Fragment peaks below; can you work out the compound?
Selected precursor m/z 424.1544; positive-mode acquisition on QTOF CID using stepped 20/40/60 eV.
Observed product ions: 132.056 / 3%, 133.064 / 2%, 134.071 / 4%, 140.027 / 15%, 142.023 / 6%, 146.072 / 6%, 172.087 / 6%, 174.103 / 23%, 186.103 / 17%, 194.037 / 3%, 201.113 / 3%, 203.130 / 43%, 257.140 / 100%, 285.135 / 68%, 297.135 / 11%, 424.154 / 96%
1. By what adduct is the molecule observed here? [M+H]+
2. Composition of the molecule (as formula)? C22H22ClN5O2
3. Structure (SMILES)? O=C(C1CC(=O)N(c2cccc(Cl)c2)C1)N1CCCC(c2nnc3ccccn23)C1
